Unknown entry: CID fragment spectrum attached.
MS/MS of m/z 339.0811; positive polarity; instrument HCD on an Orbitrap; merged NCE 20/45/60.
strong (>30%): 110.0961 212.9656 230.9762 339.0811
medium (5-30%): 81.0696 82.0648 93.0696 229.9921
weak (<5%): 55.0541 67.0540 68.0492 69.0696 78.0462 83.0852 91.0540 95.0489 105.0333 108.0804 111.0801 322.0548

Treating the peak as [M+H]+ leaves a neutral of 339.0811 - 1.0073 = 338.0738 Da.
Allowing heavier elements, C14H19BrN4O fits at -1.2 ppm (RDBE 7).
Fragment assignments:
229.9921 C7H9BrN3O+, loss of C7H11N
212.9656 C7H6BrN2O+, loss of C7H14N2
110.0961 C7H12N+, loss of C7H8BrN3O
93.0696 C7H9+, loss of C7H11BrN4O
82.0648 C5H8N+, loss of C9H12BrN3O
81.0696 C6H9+, loss of C8H11BrN4O
69.0696 C5H9+, loss of C9H11BrN4O
This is 3-bromo-N-{octahydrocyclopenta[b]pyrrol-3a-yl}-4H,5H,6H-pyrrolo[1,2-b]pyrazole-2-carboxamide (C14H19BrN4O): C1CNC2CCCC12NC(=O)c1nn2c(c1Br)CCC2
